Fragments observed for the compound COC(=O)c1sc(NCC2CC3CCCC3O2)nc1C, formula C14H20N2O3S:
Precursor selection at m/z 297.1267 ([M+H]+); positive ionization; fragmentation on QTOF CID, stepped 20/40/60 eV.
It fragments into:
high (>30%): 79.054 [C6H7+] 173.039 297.128 [C14H21N2O3S+]
mid (5-30%): 77.039 [C6H5+] 81.070 [C6H9+] 91.055 [C7H7+] 107.086 [C8H11+] 125.097 [C8H13O+] 141.012 [C5H5N2OS+] 185.039 [C7H9N2O2S+] 211.054 [C9H11N2O2S+] 279.117 [C14H19N2O2S+]
CCS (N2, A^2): 167.5
